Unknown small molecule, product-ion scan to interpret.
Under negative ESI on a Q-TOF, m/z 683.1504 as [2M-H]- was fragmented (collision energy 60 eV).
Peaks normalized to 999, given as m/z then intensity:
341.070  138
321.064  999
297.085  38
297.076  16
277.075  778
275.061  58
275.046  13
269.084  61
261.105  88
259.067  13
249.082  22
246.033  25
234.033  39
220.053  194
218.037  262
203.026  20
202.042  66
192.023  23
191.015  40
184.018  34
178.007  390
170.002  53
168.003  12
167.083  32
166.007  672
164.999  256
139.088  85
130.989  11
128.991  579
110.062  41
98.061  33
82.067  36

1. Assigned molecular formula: C15H16ClFN2O4
2. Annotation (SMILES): CNC(=O)C1CCC(C(=O)O)N(C(=O)c2cc(Cl)ccc2F)C1
